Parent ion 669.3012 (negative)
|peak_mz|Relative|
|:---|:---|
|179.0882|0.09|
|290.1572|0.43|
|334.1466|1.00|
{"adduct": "[2M-H]-", "formula": "C18H22FNO4", "precursor_ion": "C36H43F2N2O8-", "rdbe": "8", "groups": "carboxylic acid; amide; benzene ring; piperidine; aryl fluoride", "smiles": "c1(F)ccc(C(=O)N2CCCC(C(=O)O)C2)cc1COCC1CC1", "instrument": "Bruker timsTOF Pro 2", "collision_energy": "stepped 20/40/60 eV", "ccs": "249.0"}
